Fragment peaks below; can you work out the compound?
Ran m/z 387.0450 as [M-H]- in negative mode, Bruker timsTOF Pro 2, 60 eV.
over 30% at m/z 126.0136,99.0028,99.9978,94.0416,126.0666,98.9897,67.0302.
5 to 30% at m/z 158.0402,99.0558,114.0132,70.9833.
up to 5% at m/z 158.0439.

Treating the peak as [M-H]- leaves a neutral of 387.0450 + 1.0073 = 388.0523 Da.
Accurate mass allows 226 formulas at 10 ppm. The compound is C15H18Cl2N4O2S (-1.2 ppm, 8 rings plus double bonds).
Proposed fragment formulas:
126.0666 C5H8N3O-, loss of C10H9Cl2NOS
126.0136 C4H4N3S-, loss of C11H13Cl2NO2
99.9978 C2H2N3S-, loss of C13H15Cl2NO2
99.0028 C3H3N2S-, loss of C12H14Cl2N2O2
98.9897 C4H3OS-, loss of C11H14Cl2N4O
94.0416 C4H4N3-, loss of C11H13Cl2NO2S
67.0302 C3H3N2-, loss of C12H14Cl2N2O2S
Q: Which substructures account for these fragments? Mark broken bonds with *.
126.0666 *c1nncn1CCOC
99.9978 *Sc1nncn1*
94.0416 *CCn1cnnc1*
Best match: N-[1-(2,4-dichlorophenyl)ethyl]-2-{[4-(2-methoxyethyl)-4H-1,2,4-triazol-3-yl]sulfanyl}acetamide (C15H18Cl2N4O2S), SMILES COCCn1cnnc1SCC(=O)NC(C)c1ccc(Cl)cc1Cl
